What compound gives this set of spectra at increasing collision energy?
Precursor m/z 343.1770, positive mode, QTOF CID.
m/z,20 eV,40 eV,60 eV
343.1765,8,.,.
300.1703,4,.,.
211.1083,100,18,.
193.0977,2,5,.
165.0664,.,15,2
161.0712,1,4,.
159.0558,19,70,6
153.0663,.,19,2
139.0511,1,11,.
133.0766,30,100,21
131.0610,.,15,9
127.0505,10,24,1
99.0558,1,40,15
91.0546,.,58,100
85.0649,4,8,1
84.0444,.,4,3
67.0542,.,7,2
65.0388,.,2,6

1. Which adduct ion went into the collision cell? [M+H]+
2. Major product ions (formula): 159.0558 C9H7N2O+; 153.0663 C7H9N2O2+; 133.0766 C8H9N2+; 131.0610 C8H7N2+; 99.0558 C4H7N2O+; 91.0546 C7H7+
3. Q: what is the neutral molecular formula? C18H22N4O3
4. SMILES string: Cc1ccc(-c2noc(NC3CCN(C4CCOCC4)C3=O)n2)cc1
